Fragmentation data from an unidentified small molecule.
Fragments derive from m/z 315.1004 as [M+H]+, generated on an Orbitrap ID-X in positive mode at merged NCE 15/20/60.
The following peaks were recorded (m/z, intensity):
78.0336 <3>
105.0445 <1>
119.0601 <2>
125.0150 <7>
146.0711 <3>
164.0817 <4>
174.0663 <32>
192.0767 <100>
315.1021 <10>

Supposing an [M+H]+ ion, M works out to 315.1004 - 1.0073 = 314.0931 Da.
Accurate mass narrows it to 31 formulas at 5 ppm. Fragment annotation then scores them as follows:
C15H15N4O2P -0.4 ppm, 100%
C16H15ClN4O -1.0 ppm, 100%
C11H12F2N6O3 -2.5 ppm, 100%
Both C16H15ClN4O and C15H15N4O2P annotate the same product ions, yet the formula is C16H15ClN4O (-1.0 ppm, RDBE 11).
Working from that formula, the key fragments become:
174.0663 C9H8N3O+, loss of C7H8ClN
146.0711 C8H8N3+, loss of C8H8ClNO
125.0150 C7H6Cl+, loss of C9H10N4O; chlorobenzyl
Taken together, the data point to Cc1cc(C)n2ncc(C(=O)NCc3ccc(Cl)cc3)c2n1 (C16H15ClN4O).
